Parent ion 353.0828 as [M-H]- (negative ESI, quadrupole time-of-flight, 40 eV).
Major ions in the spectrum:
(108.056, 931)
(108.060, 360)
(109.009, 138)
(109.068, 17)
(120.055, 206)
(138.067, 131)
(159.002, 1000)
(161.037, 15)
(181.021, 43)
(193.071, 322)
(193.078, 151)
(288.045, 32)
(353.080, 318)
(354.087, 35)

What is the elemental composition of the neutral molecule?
C15H16ClFN4O3
Resolved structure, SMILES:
COc1cc(Cl)c(F)c(C(=O)NCC2CCOC2c2ncn[nH]2)c1
What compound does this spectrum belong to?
3-chloro-2-fluoro-5-methoxy-N-{[(2S,3S)-2-(1H-1,2,4-triazol-5-yl)oxolan-3-yl]methyl}benzamide
